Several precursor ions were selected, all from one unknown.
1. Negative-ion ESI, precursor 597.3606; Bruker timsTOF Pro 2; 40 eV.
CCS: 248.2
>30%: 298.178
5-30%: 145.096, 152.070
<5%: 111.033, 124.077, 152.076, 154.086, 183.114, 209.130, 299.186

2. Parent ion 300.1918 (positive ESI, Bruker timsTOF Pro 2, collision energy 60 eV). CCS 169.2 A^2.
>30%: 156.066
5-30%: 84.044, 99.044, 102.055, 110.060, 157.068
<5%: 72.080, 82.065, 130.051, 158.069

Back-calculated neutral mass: 299.1839 from 597.3606 as [2M-H]-; 299.1845 from 300.1918 as [M+H]+.
FORMULA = C14H25N3O4
FRAGMENTS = from the [2M-H]- precursor, 298.178 C14H24N3O4-, 209.130 C11H17N2O2-, 152.070 C8H10NO2-, 145.096 C6H13N2O2-, 124.077 C7H10NO-
SMILES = CC(C)N1CC(C(=O)N(CCN(C)C)CC(=O)O)CC1=O
